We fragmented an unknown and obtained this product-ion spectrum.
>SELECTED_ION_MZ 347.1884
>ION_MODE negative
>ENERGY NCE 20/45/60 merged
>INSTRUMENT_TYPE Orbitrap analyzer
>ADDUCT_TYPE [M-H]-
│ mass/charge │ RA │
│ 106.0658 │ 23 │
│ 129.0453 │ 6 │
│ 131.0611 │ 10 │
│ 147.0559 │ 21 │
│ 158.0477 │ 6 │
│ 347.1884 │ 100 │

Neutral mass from [M-H]-: 347.1884 + 1.0073 = 348.1957 Da.
5 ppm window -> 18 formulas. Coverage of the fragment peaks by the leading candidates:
C18H25FN4O2 -1.4 ppm, 100%
C21H24N4O +1.9 ppm, 100%
C19H29N2O2P -2.8 ppm, 100%
C11H22F2N10O +3.1 ppm, 91%
C20H29ClN2O -3.3 ppm, 100%
Coverage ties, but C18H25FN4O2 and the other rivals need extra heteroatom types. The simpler C21H24N4O is right (+1.9 ppm; RDBE 12).
Working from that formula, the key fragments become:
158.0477 C9H6N2O-, loss of C12H17N2
131.0611 C8H7N2-, loss of C13H16N2O
129.0453 C8H5N2-, loss of C13H18N2O
106.0658 C7H8N-, loss of C14H15N3O
Assign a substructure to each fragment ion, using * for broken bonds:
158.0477 *C(=O)Cc1c[nH]c2ncccc12
131.0611 *Cc1c[nH]c2ncccc12
129.0453 *Cc1c[nH]c2ncccc12
Final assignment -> 1-(2-ethyl-4-phenylpiperazin-1-yl)-2-{1H-pyrrolo[2,3-b]pyridin-3-yl}ethan-1-one, C21H24N4O, CCC1CN(c2ccccc2)CCN1C(=O)Cc1c[nH]c2ncccc12
